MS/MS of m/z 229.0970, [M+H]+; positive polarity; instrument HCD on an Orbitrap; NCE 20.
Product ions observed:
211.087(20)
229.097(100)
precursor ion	C13H13N2O2+
fragments	211.087 C13H11N2O+
formula	C13H12N2O2
rdbe	9
smiles	O=C(O)c1nn(-c2ccccc2)c2c1CCC2
